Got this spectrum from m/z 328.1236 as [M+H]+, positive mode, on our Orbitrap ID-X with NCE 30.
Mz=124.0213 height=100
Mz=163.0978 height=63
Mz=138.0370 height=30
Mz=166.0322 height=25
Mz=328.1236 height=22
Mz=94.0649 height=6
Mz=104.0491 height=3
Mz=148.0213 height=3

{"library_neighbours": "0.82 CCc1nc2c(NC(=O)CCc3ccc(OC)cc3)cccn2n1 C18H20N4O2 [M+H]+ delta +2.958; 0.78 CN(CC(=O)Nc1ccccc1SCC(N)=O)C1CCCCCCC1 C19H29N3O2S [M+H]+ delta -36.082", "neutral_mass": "327.1154", "candidate_formulas": "C11H21NO10 (-0.7 ppm), C13H15F6N3 (-2.1 ppm), C16H17N5OS (+2.9 ppm); 25 CHNOPSFCl formulas within 5 ppm", "formula": "C16H17N5OS", "fragments": "166.0322 C8H8NOS+; 163.0978 C8H11N4+; 138.0370 C7H8NS+", "smiles": "CC(C)c1nnc2ccc(SCC(=O)Nc3ccccc3)nn12"}
